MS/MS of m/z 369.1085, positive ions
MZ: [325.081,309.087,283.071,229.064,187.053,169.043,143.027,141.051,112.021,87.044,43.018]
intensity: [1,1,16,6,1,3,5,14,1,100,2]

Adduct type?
[M+H]+
Candidate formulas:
C19H16N2O6 (+1.1 ppm), C17H18F2N2O3S (+1.6 ppm), C22H21ClOS (+2.9 ppm), C14H16F4N2O5 (+4.6 ppm), C10H23Cl2FN4O5 (-4.7 ppm); 66 CHNOPSFCl formulas within 5 ppm
What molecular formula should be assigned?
C17H18F2N2O3S
What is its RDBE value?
9
SMILES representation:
CC(c1cc(F)ccc1F)N(C)C(=O)c1cnc(C2(C)OCCO2)s1
MS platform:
Orbitrap ID-X
CE:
NCE 30
